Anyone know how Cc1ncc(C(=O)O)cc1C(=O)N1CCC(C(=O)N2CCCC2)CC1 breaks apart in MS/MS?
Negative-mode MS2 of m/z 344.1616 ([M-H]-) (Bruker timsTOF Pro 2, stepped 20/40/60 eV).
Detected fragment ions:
**INTENSE [>30%]** 300.173 344.163
**MODERATE [5-30%]** 92.051 135.056 161.073 203.119 229.099
**FAINT [<5%]** 229.106
Ion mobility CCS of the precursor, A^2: 185.2
